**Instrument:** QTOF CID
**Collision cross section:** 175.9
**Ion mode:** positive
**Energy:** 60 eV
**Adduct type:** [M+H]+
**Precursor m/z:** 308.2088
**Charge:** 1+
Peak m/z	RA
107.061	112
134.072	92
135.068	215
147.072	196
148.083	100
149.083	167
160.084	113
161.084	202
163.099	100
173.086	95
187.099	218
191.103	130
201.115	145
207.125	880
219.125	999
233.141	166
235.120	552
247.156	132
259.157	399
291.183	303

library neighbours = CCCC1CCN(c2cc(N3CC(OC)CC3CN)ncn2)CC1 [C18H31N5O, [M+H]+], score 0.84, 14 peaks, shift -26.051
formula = C15H25N5O2
neutral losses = H3N (ammonia) to 291.183
smiles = c1c(N2CCCOCC2)ncnc1N1CC(OC)CC1CN
